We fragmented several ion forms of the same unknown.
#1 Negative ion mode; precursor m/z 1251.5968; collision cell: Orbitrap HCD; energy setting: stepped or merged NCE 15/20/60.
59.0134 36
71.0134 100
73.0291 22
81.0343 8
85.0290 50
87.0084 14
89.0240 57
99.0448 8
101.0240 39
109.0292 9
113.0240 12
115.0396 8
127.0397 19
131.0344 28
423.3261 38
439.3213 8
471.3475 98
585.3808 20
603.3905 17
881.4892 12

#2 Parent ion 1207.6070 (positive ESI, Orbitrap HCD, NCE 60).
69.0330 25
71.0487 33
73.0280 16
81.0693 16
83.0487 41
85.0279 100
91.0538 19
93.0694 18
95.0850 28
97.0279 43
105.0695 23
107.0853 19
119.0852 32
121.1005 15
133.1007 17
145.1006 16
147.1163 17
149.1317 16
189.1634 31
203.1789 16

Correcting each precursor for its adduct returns 1206.5986 from 1251.5968 as [M+HCOO]-; 1206.5997 from 1207.6070 as [M+H]+.
1. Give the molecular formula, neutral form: C58H94O26
2. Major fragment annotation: from the [M+H]+ precursor, 97.0279 C5H5O2+, 85.0279 C4H5O2+, 83.0487 C5H7O+, 71.0487 C4H7O+, 69.0330 C4H5O+
3. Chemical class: Lipids and lipid-like molecules / Prenol lipids
4. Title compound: Fulvotomentoside A
5. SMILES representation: CC1OC(OC2C(OC3CCC4(C)C(CCC5(C)C4CC=C4C6CC(C)(C)CCC6(C(=O)OC6OC(CO)C(OC7OC(CO)C(O)C(O)C7O)C(O)C6O)CCC45C)C3(C)CO)OCC(O)C2OC2OCC(O)C(O)C2O)C(O)C(O)C1O
